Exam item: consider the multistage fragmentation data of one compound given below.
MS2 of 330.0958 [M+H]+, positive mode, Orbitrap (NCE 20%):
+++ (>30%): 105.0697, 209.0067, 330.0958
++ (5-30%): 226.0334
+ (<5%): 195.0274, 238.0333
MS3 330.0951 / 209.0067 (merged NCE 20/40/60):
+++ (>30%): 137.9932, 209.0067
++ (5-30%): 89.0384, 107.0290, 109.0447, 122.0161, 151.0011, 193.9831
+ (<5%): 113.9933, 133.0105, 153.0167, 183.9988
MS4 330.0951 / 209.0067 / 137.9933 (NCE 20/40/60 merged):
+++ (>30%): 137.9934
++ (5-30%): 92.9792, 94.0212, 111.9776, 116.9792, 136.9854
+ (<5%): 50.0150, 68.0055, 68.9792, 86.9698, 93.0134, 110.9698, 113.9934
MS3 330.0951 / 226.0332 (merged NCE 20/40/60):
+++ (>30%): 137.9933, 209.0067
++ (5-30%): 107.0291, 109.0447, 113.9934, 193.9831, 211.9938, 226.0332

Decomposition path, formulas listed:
C18H17FNO2S+, minus C8H11N gives C10H6FO2S+, minus C3H3O2 gives C7H3FS+
C18H17FNO2S+, minus C8H8 gives C10H9FNO2S+
FORMULA	C18H16FNO2S
SMILES	COc1c(C(=O)NCc2ccccc2C)sc2cccc(F)c12
